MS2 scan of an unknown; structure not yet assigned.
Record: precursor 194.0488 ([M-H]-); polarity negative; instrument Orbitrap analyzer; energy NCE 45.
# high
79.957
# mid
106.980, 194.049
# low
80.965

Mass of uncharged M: 195.0565
What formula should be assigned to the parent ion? C6H12NO4S-
Assigned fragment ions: 106.980 C2H3O3S-, 80.965 HO3S-, 79.957 O3S-
How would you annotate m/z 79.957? O3S-
Which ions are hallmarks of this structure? 79.957 = SO3 radical anion
What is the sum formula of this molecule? C6H13NO4S
How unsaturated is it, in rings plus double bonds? 1
Which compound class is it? Morpholines
Connectivity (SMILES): OS(=O)(=O)CCN1CCOCC1
Proper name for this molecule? MES
